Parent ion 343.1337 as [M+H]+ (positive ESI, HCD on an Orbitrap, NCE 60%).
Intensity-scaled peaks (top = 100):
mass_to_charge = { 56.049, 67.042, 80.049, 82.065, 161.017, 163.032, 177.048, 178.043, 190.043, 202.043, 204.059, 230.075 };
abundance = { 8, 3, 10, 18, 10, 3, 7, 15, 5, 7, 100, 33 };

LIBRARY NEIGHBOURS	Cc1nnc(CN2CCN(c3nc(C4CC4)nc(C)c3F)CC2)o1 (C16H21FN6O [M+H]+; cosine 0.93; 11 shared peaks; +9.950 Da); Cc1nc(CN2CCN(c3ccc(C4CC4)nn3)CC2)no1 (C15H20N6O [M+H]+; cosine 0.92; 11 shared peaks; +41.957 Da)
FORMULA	C16H18N6OS
SMILES	Cc1nc(CN2CCN(c3ccc(-c4cccs4)nn3)CC2)no1
